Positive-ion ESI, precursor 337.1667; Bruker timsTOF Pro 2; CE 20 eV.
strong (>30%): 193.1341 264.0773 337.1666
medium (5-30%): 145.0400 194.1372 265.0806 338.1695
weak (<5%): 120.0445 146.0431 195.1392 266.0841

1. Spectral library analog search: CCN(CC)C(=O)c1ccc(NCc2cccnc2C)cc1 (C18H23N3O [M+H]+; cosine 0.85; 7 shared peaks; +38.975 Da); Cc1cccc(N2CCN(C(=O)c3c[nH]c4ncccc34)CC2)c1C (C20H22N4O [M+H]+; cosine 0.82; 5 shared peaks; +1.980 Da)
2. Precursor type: [M+H]+
3. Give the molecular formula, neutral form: C19H20N4O2
4. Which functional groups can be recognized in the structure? amide; benzene ring; pyrazole
5. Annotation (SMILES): CCN(CC)C(=O)c1cccc(NC(=O)c2n[nH]c3ccccc23)c1
